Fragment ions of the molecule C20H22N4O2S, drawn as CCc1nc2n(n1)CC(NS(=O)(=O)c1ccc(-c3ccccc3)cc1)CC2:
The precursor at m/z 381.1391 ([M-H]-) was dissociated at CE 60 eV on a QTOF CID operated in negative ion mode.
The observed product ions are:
168.082 100
153.072 16 C12H9-
169.067 11
232.043 9 C12H10NO2S-
110.073 5 C5H8N3-
95.050 4
217.032 2 C12H9O2S-
CCS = 201.2
